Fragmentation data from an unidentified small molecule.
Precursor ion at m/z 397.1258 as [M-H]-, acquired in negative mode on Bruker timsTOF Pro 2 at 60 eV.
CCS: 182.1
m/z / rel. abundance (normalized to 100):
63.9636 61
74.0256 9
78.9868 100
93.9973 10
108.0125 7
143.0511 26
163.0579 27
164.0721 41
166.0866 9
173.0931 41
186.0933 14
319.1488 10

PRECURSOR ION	C15H23F2N2O6S-
FRAGMENTS	173.0931 C7H13N2O3-; 78.9868 CH3O2S-; 63.9636 O2S-
FORMULA	C15H24F2N2O6S
RDBE	4
NAME	2-(N-{[4-(4,4-difluorocyclohexanecarbonyl)morpholin-2-yl]methyl}methanesulfonamido)acetic acid
SMILES	C1(C(=O)N2CCOC(CN(CC(=O)O)S(C)(=O)=O)C2)CCC(F)(F)CC1
